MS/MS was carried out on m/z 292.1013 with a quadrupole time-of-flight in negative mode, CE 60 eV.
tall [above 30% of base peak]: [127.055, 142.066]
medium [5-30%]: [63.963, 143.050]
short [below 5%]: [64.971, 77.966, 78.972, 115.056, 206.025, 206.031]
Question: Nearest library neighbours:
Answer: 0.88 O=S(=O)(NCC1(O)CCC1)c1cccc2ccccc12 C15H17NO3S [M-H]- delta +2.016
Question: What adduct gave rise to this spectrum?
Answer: [M-H]-
Question: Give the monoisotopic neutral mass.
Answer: 293.1086
Question: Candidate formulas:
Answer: C15H19NO3S (0.0 ppm), C9H18F3NO6 (-0.2 ppm), C11H18F2N3O2P (-6.5 ppm), C7H18ClF2N5O3 (+6.7 ppm); 26 CHNOPSFCl formulas within 10 ppm
Question: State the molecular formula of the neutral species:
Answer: C15H19NO3S
Question: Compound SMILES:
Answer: CC(CO)C(C)NS(=O)(=O)c1cccc2ccccc12
Question: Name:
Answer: N-(4-hydroxy-3-methylbutan-2-yl)naphthalene-1-sulfonamide
